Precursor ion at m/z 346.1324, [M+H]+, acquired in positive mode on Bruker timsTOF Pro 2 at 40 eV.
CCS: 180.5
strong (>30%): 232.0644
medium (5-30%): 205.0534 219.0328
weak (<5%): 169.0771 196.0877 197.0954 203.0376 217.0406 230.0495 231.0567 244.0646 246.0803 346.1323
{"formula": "C18H20ClN3O2", "smiles": "Cc1cc(Cl)c2ncc(C#N)c(N(C)CC3(O)CCOCC3)c2c1"}
